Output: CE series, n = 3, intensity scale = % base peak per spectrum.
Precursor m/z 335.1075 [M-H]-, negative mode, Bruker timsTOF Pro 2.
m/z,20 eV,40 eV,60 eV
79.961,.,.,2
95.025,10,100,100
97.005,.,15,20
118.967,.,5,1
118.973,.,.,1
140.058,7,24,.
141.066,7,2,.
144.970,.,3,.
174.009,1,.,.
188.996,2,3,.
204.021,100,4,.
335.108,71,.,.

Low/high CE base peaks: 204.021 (C6H8N2O4S-) / 95.025 (C4H3N2O-).
Empirical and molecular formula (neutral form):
C16H20N2O4S
In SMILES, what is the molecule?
COCCc1noc(CS(=O)(=O)C2CCCc3ccccc32)n1
